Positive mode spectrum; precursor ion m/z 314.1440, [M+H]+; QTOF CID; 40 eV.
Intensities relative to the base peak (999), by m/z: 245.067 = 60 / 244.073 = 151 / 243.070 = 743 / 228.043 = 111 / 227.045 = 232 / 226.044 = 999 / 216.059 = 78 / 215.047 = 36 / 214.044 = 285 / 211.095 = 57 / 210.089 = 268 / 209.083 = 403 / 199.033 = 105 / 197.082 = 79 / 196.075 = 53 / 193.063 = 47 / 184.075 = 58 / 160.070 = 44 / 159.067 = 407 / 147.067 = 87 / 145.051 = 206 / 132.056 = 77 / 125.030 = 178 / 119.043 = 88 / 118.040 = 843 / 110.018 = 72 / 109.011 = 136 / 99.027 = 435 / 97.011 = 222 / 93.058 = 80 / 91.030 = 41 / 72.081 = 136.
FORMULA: C16H19N5S
SMILES: N#Cc1ccc(NCC(c2cccs2)N2CCCC2)nc1N
NAME: 2-amino-6-{[2-(pyrrolidin-1-yl)-2-(thiophen-2-yl)ethyl]amino}pyridine-3-carbonitrile
